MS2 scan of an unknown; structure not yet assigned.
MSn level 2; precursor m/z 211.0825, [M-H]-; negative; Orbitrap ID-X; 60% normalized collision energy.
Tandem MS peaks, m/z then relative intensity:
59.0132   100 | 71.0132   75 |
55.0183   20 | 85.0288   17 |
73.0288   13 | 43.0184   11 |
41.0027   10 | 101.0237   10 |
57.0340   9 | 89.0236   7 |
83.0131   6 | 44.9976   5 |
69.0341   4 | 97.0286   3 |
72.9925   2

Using [M-H]-, the arithmetic 211.0825 + 1.0073 gives 212.0898 Da for M.
Got 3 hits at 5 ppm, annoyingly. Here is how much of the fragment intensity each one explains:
C7H16O7 +0.8 ppm, 43%
C8H15ClF2N2 +2.8 ppm, 0%
C6H14F2N4S -4.5 ppm, 11%
C6H14F2N4S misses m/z 59.0132; C7H16O7 gets it as C2H3O2-.
Top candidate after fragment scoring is C7H16O7 at +0.8 ppm with RDBE 0.
Going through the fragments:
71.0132 C3H3O2-, loss of C4H12O5
69.0341 C4H5O-, loss of C3H10O6
59.0132 C2H3O2-, loss of C5H12O5
57.0340 C3H5O-, loss of C4H10O6
55.0183 C3H3O-, loss of C4H12O6
43.0184 C2H3O-, loss of C5H12O6
41.0027 C2HO-, loss of C5H14O6
Pretty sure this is Perseitol, C7H16O7, SMILES OCC(O)C(O)C(O)C(O)C(O)CO.
Positional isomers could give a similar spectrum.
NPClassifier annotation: Carbohydrates; Saccharides; Monosaccharides
Occurrence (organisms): Scurrula fusca
